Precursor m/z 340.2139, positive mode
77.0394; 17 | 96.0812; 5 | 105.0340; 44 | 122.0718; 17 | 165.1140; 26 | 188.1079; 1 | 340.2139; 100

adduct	[M+H]+
formula	C19H25N5O
fragments	165.1140 C8H13N4+; 122.0718 C6H8N3+; 105.0340 C7H5O+; 96.0812 C6H10N+; 77.0394 C6H5+
diagnostic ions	105.0340 = benzoyl, 77.0394 = phenyl
groups	amide, tertiary amine, benzene ring, piperidine, pyrrolidine
name	1-[(1-benzoylpyrrolidin-3-yl)methyl]-4-(4H-1,2,4-triazol-3-yl)piperidine
smiles	O=C(c1ccccc1)N1CCC(CN2CCC(c3nnc[nH]3)CC2)C1
instrument	Bruker timsTOF Pro 2
collision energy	stepped 20/40/60 eV
ccs	182.8
